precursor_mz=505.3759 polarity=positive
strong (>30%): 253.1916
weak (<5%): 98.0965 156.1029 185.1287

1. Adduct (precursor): [2M+H]+
2. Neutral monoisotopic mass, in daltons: 252.1838
3. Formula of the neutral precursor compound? C14H24N2O2
4. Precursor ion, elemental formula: C28H49N4O4+
5. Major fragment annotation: 253.1916 C14H25N2O2+; 156.1029 C8H14NO2+
6. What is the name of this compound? 1-cyclopentyl-N-methyl-5-oxo-N-(propan-2-yl)pyrrolidine-3-carboxamide
7. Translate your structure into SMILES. C1C(C(=O)N(C)C(C)C)CC(=O)N1C1CCCC1
8. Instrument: Bruker timsTOF Pro 2
9. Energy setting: 20 eV
10. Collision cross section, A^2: 232.0
